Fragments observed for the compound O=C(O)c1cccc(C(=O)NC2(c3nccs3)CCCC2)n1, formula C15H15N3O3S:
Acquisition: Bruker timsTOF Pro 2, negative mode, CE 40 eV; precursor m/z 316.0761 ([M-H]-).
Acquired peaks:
0-5%: 120.032 [C6H4N2O-],190.021,211.087,136.023 [C7H6NS-],176.054,204.035
5-30%: 78.035 [C5H4N-],239.106,187.088 [C11H11N2O-],160.077,245.075,238.098,195.092,146.048 [C8H6N2O-],209.059,232.067,128.038
30-100%: 83.991 [C3H2NS-],219.060,272.086 [C14H14N3OS-]
